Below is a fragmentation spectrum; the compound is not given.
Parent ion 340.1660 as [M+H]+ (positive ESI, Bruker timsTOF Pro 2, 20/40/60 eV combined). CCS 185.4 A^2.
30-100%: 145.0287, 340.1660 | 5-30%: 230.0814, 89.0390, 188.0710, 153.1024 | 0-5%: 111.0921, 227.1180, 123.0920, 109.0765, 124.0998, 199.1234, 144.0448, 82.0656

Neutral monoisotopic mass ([M+H]+): 340.1660 - 1.0073 = 339.1587 Da
Mass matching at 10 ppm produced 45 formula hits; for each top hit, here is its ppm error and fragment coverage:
C19H21N3O3 +1.3 ppm, 100%
C14H22ClN7O +3.8 ppm, 99%
C13H22N7O2P +4.3 ppm, 100%
Equal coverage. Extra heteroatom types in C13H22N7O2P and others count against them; C19H21N3O3 stands (+1.3 ppm, RDBE 11).
Fragment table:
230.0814 C13H12NO3+, loss of C6H10N2
188.0710 C11H10NO2+, loss of C8H12N2O
153.1024 C8H13N2O+, loss of C11H9NO2
145.0287 C9H5O2+, loss of C10H17N3O
89.0390 C7H5+, loss of C12H17N3O3
Substructures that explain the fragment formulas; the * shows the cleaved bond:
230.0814 *C1COCCN1C(=O)c1cc2ccccc2o1
188.0710 *CCN(*)C(=O)c1cc2ccccc2o1
153.1024 *OCC(*)c1c(C)nn(C)c1C
145.0287 *C(=O)c1cc2ccccc2o1
These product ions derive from Cc1nn(C)c(C)c1C1COCCN1C(=O)c1cc2ccccc2o1, molecular formula C19H21N3O3.
